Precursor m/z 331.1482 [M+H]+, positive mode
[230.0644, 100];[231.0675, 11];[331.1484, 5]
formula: C18H22N2O2S
smiles: c1ccn(-c2sc3c(c2C(=O)N2CCC(O)CC2)CCCC3)c1
instrument: Bruker timsTOF Pro 2
collision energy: 20 eV
ccs: 175.6
